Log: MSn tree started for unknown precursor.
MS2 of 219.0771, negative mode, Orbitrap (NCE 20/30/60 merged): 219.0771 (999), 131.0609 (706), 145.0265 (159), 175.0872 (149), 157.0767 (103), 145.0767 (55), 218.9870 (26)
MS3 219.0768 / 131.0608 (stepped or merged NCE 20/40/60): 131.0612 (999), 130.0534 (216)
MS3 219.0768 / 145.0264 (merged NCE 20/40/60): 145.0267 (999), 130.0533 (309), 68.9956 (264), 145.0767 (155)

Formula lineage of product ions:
C11H11N2O3-, minus C3H4O3 gives C8H7N2-
ADDUCT: [M-H]-
FORMULA: C11H12N2O3
SMILES: Cc1nc2cc(C(=O)O)ccc2n1CCO
